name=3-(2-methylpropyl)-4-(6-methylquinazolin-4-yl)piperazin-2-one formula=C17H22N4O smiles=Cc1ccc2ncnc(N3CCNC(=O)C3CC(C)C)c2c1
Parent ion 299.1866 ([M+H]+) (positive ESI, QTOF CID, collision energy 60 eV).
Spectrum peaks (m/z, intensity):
172.088 100
143.061 90
159.092 90
160.088 54
144.068 53
186.103 28
145.076 27
116.050 26
117.057 24
157.067 23
184.088 19
142.066 15
91.055 14
118.065 13
89.039 12
225.114 11
171.082 9
115.055 8
170.072 7
